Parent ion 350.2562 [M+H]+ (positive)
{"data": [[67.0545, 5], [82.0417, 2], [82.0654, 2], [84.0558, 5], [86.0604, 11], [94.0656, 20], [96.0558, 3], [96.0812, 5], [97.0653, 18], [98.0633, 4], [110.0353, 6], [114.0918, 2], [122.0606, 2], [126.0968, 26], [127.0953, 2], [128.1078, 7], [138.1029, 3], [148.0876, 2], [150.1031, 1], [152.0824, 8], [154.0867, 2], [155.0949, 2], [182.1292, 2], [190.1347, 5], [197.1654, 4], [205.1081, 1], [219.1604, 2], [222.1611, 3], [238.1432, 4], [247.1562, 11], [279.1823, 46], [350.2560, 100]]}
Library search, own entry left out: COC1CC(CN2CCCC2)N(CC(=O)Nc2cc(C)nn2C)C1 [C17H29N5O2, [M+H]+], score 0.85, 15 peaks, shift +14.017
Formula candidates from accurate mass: C15H32FN5O3 (0.0 ppm), C18H31N5O2 (+3.3 ppm), C15H35N5O2S (-6.4 ppm), C13H29F2N9 (-7.1 ppm); 10 CHNOPSFCl formulas within 10 ppm
Elemental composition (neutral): C18H31N5O2
Interpreted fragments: 279.1823 C14H23N4O2+; 247.1562 C13H19N4O+; 97.0653 C6H9O+; 94.0656 C6H8N+; 86.0604 C4H8NO+
2D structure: C(CC)n1[nH]ccc1=NC(=O)CN1CC(OC)CC1CN1CCCC1
Instrument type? Bruker timsTOF Pro 2
Energy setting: stepped 20/40/60 eV
CCS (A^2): 187.5
